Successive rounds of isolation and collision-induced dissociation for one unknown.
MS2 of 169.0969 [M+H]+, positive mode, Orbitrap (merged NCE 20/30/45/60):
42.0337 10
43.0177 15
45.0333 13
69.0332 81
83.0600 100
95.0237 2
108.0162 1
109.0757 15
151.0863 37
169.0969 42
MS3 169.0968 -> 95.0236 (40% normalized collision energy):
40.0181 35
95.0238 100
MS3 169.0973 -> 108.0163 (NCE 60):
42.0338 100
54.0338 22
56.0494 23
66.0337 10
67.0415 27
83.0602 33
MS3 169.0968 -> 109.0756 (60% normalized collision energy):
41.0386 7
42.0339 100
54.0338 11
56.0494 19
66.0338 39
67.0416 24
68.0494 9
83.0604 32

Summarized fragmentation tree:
C8H13N2O2+ -(C2H4O2)-> C6H9N2+
Chemical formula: C8H12N2O2
Can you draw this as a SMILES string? Cc1ccn(C(C)CC(=O)O)n1
What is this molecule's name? 3-(3-methyl-1H-pyrazol-1-yl)butanoic acid
